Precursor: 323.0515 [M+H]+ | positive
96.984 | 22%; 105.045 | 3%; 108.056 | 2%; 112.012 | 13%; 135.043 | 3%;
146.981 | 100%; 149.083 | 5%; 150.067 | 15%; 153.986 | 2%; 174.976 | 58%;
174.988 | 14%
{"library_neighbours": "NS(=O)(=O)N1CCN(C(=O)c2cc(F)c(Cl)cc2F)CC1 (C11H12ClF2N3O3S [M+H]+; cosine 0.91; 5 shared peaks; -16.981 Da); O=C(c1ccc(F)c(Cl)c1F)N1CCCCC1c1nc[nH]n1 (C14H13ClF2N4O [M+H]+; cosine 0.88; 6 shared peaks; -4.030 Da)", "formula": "C14H9ClF2N4O", "name": "4-chloro-2,5-difluoro-N-{1-methyl-1H,2H,4H-pyrazolo[3,4-b]pyridin-4-ylidene}benzamide", "smiles": "O=C(N=c1ccnc2n(C)[nH]cc1-2)c1cc(F)c(Cl)cc1F", "instrument": "Bruker timsTOF Pro 2", "collision_energy": "60 eV", "ccs": "168.2"}
